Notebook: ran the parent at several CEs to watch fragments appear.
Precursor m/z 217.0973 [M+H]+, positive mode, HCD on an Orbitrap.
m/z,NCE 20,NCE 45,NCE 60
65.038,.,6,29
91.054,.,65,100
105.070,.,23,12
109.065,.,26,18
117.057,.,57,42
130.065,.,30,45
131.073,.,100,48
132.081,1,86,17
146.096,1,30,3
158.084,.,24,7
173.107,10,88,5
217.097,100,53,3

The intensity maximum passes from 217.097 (C12H13N2O2+) at low energy to 91.054 (C7H7+) at high energy.
Q: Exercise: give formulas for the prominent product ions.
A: 173.107 C11H13N2+; 158.084 C10H10N2+; 91.054 C7H7+
Q: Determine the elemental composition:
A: C12H12N2O2
Q: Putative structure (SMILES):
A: Cc1cccc(-n2ncc(C(=O)O)c2C)c1
